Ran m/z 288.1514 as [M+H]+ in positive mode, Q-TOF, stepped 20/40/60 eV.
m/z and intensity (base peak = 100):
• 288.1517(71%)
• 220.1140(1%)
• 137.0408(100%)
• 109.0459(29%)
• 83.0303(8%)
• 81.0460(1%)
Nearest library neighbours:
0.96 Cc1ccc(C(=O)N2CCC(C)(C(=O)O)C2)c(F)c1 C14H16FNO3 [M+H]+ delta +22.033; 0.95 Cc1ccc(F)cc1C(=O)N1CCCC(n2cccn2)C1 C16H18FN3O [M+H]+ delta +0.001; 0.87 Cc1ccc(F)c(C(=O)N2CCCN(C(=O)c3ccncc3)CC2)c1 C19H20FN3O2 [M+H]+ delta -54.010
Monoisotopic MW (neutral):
287.1434
Which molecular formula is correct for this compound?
C16H18FN3O
Determine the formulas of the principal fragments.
137.0408 C8H6FO+, 109.0459 C7H6F+
Which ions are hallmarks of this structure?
109.0459 = fluorobenzyl
Groups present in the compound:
amide, benzene ring, piperidine, pyrazole, aryl fluoride
Identify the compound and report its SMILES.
Cc1ccc(F)c(C(=O)N2CCC(c3cn[nH]c3)CC2)c1
Name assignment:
1-(2-fluoro-5-methylbenzoyl)-4-(1H-pyrazol-4-yl)piperidine
